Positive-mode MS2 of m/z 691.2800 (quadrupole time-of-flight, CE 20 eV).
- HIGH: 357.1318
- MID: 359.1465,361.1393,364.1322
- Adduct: [2M+Na]+
- Which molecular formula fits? C16H22N4O2S
